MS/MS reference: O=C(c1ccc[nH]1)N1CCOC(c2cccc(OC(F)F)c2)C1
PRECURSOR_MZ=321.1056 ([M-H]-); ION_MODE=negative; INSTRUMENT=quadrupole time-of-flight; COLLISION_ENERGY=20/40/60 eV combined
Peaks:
66.0349 7 "C4H4N-" / 110.0250 55 "C5H4NO2-" / 117.0346 3 "C8H5O-" / 121.0309 3 / 135.0490 75 / 137.0413 3 "C8H6FO-" / 148.0769 3 "C9H10NO-" / 149.0718 4 "C8H9N2O-" / 165.0360 2 "C9H6FO2-" / 177.0671 2 "C9H9N2O2-" / 185.0423 100 "C9H7F2O2-" / 210.0736 2 "C11H10F2NO-" / 265.0554 3 / 266.0632 3 / 277.0794 7 "C14H11F2N2O2-" / 301.0992 2 "C16H14FN2O3-" / 321.1065 37 "C16H15F2N2O3-"
